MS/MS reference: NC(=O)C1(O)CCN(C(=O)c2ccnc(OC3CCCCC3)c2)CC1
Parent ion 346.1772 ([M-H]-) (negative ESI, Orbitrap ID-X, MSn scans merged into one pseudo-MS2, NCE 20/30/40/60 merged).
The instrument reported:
41.9983	100	CNO-
219.1134	79	C12H15N2O2-
346.1765	73	C18H24N3O4-
93.0220	8	C5H3NO-
285.1607	7	C17H21N2O2-
310.1557	3	C18H20N3O2-
94.0297	3	C5H4NO-
